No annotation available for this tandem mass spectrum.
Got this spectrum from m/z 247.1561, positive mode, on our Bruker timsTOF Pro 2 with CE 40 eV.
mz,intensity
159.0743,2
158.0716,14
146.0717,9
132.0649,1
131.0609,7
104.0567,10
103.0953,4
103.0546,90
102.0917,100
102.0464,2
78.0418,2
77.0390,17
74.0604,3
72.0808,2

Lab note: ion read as [M+H]+, so M = 247.1561 - 1.0073 = 246.1488 Da.
7 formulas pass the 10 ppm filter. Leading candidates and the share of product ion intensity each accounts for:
C10H19FN4O2 -1.5 ppm, 45%
C13H18N4O +3.1 ppm, 93%
C11H23N2O2P -3.6 ppm, 54%
C12H23ClN2O -4.3 ppm, 49%
C8H18F4N4 +8.4 ppm, 45%
The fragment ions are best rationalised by C13H18N4O (delta +3.1 ppm, RDBE 7).
Key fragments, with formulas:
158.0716 C9H8N3+, loss of C4H11NO
146.0717 C8H8N3+, loss of C5H11NO
102.0917 C5H12NO+, loss of C8H7N3
77.0390 C6H5+, loss of C7H14N4O; phenyl
Matched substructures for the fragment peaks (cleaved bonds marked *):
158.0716 *Cc1ncn(-c2ccccc2)n1
146.0717 *c1ncn(-c2ccccc2)n1
102.0917 *CN(CC)CCO
77.0390 *c1ccccc1
Confirmed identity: 2-{ethyl[(1-phenyl-1H-1,2,4-triazol-3-yl)methyl]amino}ethan-1-ol, C13H18N4O, CCN(CCO)Cc1ncn(-c2ccccc2)n1
